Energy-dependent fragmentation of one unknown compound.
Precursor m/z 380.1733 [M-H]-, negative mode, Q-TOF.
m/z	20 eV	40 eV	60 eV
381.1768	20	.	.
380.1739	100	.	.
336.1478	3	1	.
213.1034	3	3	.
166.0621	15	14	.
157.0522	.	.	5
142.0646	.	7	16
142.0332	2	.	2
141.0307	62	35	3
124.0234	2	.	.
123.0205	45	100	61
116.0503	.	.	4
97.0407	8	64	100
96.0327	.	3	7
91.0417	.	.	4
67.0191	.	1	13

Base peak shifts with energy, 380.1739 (C20H22N5O3-) first, then 97.0407 (C4H5N2O-) at the top of the ramp.
Question: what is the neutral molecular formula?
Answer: C20H23N5O3
Question: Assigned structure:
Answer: Cc1n[nH]c(C(=O)N2CCOCC2c2c(C)nn(-c3ccccc3)c2C)c1O
